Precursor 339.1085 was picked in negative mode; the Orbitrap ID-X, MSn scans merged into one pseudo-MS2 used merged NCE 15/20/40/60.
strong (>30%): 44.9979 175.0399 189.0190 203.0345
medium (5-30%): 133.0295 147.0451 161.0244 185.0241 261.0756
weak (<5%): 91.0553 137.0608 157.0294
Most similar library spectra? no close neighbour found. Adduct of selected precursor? [M+HCOO]-. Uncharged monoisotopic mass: 294.1103. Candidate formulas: C15H18O6 (-0.1 ppm), C11H14F4N4O (-0.3 ppm), C9H19FN6S2 (+2.1 ppm), C16H22OS2 (-3.1 ppm), C10H18F4O5 (+4.3 ppm); 18 CHNOPSFCl formulas within 5 ppm. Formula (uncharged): C15H18O6. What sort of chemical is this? Coumarins and derivatives. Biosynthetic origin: Shikimates and Phenylpropanoids; Coumarins; Simple coumarins. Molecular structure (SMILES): COc1cc2oc(=O)ccc2cc1C(O)C(O)C(C)(C)O. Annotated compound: Angelitriol. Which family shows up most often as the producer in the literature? Apiaceae.
